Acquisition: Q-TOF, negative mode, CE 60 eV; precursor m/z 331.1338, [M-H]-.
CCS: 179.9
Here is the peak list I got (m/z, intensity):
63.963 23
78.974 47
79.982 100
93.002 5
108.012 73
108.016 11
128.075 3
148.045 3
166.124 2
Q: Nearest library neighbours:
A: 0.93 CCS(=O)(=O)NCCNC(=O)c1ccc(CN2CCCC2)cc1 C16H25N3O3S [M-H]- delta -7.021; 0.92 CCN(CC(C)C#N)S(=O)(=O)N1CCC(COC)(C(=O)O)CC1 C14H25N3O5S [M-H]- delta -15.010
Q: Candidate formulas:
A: C22H20O3 (-0.5 ppm), C14H24N2O5S (+1.5 ppm), C11H25FN2O6S (-2.0 ppm), C12H26FO7P (+3.2 ppm); 56 CHNOPSFCl formulas within 10 ppm
Q: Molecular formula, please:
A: C14H24N2O5S
Q: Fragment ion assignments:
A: 108.012 C2H6NO2S-; 93.002 C2H5O2S-; 79.982 H2NO2S-; 78.974 HNO2S-; 63.963 O2S-
Q: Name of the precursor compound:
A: 1-[1-(ethanesulfonyl)piperidine-4-carbonyl]piperidine-3-carboxylic acid
Q: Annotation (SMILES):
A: CCS(=O)(=O)N1CCC(C(=O)N2CCCC(C(=O)O)C2)CC1
